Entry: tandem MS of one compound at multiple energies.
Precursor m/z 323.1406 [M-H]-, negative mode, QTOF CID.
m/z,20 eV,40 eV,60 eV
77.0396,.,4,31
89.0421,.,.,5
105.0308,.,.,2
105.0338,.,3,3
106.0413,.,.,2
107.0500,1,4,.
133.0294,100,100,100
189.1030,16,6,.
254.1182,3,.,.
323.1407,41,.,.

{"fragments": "189.1030 C11H13N2O-; 133.0294 C8H5O2-; 77.0396 C6H5-", "formula": "C19H20N2O3", "smiles": "Cc1ccccc1C1C(=O)NCCN1C(=O)Cc1cccc(O)c1"}
